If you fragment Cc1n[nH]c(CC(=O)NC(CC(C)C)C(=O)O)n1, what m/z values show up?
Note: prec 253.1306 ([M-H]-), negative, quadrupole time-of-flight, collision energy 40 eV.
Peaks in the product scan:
130.087(1.00) C6H12NO2-
122.036(0.30) C5H4N3O-
96.057(0.27) C4H6N3-
94.041(0.13) C4H4N3-
CCS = 161.1
